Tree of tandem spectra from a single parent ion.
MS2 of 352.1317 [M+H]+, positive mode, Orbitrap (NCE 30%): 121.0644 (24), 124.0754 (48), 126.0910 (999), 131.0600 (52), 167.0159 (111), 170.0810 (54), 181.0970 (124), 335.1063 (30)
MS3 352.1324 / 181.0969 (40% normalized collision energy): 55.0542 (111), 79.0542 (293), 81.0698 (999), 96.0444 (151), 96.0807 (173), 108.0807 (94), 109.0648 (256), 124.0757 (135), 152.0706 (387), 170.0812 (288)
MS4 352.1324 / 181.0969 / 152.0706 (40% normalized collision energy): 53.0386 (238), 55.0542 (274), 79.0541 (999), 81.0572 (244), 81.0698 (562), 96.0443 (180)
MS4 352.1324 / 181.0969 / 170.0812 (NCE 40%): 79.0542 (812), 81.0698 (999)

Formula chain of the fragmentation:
C16H22N3O4S+, minus C7H9NO2S gives C9H13N2O2+, minus CH3N gives C8H10NO2+
formula: C16H21N3O4S
smiles: CCC1=C(C)CN(C(=O)NCCc2ccc(S(N)(=O)=O)cc2)C1=O
